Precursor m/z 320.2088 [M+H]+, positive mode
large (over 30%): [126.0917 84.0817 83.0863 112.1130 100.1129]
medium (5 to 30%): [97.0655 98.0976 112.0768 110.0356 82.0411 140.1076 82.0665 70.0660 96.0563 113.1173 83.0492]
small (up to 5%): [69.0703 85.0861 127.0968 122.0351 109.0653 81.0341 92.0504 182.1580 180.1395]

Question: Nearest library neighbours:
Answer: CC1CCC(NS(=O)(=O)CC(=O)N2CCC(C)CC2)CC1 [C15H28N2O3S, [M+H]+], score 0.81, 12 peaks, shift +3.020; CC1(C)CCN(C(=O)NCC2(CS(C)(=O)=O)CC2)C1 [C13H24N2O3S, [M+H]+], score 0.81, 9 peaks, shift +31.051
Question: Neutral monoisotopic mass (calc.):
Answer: 319.2008
Question: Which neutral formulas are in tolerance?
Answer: C16H25N5O2 (+2.2 ppm), C11H25F4N5O (+6.3 ppm), C11H23F2N9 (-9.2 ppm); 12 CHNOPSFCl formulas within 10 ppm
Question: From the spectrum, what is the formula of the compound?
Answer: C16H25N5O2
Question: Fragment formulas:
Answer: 126.0917 C7H12NO+, 112.1130 C7H14N+, 112.0768 C6H10NO+, 100.1129 C6H14N+, 98.0976 C6H12N+, 97.0655 C6H9O+, 84.0817 C5H10N+, 83.0863 C6H11+
Question: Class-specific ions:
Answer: 84.0817 = tetrahydropyridinium (piperidine type)
Question: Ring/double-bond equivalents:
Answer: 7
Question: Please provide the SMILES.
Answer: CC1CCN(C(=O)C2CCCN(C(=O)Nc3cn[nH]c3)C2)CC1
Question: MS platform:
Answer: Bruker timsTOF Pro 2
Question: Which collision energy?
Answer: 60 eV
Question: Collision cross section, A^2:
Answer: 180.6
